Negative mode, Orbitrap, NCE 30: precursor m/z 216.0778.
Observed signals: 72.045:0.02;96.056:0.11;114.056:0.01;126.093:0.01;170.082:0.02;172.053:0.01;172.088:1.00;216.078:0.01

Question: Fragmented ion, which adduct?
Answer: [M-H]-
Question: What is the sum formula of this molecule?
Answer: C11H11N3O2
Question: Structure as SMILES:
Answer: Cc1nc(C)n(-c2ccc(C(=O)O)cc2)n1
